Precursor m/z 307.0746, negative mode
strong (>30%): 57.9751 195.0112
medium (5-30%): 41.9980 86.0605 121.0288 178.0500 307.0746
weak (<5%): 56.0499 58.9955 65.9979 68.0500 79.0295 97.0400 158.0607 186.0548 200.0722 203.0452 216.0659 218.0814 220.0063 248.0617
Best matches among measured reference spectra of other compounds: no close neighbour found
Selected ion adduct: [M-H]-
Formulas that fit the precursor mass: C11H14F2N2O6 (-0.4 ppm), C7H11ClF2N10 (-1.9 ppm), C17H13ClN4 (-3.2 ppm), C11H18Cl2N4O2 (+3.9 ppm), C14H16N2O4S (-3.9 ppm); 32 CHNOPSFCl formulas within 5 ppm
Formula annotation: C14H16N2O4S
Structural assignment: COC(=O)c1cccc(C(=O)NC(=S)N2CCOCC2)c1
MS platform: Orbitrap ID-X
CE: NCE 45%
